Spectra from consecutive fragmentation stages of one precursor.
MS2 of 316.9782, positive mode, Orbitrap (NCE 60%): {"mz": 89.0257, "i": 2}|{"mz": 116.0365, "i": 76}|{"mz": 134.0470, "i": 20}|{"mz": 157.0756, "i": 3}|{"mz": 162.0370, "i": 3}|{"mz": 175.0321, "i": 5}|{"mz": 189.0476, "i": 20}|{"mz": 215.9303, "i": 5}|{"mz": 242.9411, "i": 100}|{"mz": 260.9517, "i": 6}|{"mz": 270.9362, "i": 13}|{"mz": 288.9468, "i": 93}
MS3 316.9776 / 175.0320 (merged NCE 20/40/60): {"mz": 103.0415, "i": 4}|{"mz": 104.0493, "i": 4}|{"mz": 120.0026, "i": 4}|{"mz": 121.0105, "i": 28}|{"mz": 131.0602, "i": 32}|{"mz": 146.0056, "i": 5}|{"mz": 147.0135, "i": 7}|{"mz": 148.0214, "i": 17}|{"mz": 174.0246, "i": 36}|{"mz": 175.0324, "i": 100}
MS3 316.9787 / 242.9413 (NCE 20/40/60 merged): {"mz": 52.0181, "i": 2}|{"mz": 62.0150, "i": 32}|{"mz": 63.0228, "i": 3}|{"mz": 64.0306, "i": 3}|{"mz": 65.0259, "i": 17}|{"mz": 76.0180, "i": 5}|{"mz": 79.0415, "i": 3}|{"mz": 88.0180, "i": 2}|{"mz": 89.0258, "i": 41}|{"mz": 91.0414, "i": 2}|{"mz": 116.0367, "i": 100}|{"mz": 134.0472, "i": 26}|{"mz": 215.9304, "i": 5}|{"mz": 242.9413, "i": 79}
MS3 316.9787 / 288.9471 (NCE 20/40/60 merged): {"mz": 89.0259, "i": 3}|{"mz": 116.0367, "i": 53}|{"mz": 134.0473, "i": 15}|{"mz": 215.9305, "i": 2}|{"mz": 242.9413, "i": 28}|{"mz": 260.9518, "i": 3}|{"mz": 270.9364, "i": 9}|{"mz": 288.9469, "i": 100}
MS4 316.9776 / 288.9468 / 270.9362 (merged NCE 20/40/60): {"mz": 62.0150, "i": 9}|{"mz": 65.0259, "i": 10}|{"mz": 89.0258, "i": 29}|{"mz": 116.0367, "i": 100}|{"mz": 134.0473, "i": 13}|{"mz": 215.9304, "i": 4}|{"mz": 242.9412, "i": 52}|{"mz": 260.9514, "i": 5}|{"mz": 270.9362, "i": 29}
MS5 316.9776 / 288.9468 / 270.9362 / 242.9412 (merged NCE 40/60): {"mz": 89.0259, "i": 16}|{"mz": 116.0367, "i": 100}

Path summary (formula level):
C10H10IN2O2+, minus C3H6O2 gives C7H4IN2+
C10H10IN2O2+, minus C2H4 gives C8H6IN2O2+, minus H2O gives C8H4IN2O+, minus CO gives C7H4IN2+
Question: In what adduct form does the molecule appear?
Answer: [M+H]+
Question: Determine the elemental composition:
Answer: C10H9IN2O2
Question: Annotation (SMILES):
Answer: CCOC(=O)c1cccn2c(I)cnc12
